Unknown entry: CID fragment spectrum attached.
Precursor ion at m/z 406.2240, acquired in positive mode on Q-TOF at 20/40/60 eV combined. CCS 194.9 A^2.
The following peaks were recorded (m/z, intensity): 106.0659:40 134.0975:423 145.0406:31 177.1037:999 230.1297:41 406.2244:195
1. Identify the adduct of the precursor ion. [M+H]+
2. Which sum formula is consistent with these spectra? C23H27N5O2
3. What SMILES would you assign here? Cc1cccc(CCCNC(=O)N2CCC(c3nc(-c4ccccc4)no3)CC2)n1
